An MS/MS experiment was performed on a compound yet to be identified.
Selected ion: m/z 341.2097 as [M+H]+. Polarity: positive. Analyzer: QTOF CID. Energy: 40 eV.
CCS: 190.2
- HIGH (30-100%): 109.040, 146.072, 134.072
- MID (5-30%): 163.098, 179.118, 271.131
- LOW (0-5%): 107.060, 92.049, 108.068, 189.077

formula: C18H24N6O
smiles: CCC(CC)n1ncc(C(=O)NCc2nnc3ccc(C)cn23)c1C
